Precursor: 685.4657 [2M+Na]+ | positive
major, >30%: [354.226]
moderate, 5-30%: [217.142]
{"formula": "C18H29N5O", "smiles": "N(CCC1=CCCC1)C(=O)N1CCN(CC)C(c2nccn2C)C1", "name": "N-[2-(cyclopent-1-en-1-yl)ethyl]-4-ethyl-3-(1-methyl-1H-imidazol-2-yl)piperazine-1-carboxamide", "instrument": "Bruker timsTOF Pro 2", "collision_energy": "stepped 20/40/60 eV", "ccs": "268.1"}
